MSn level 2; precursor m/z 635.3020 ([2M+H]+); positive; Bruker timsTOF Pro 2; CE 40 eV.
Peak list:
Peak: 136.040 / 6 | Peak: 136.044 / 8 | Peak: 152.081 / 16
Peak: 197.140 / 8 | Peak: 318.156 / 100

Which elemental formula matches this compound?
C15H19N5O3
Major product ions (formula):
318.156 C15H20N5O3+; 152.081 C7H10N3O+; 136.040 C7H6NO2+
Proposed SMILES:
CN(CC1OCCC1c1ncn[nH]1)C(=O)c1cccnc1OC
